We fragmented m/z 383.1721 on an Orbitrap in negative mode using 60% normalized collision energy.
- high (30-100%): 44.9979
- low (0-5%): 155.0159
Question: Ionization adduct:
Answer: [M+HCOO]-
Question: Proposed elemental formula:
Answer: C19H22N4O2
Question: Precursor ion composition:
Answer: C20H23N4O4-
Question: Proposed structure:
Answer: CN1CCN(C(=O)c2ccc(CNC(N)=O)cc2)Cc2ccccc21
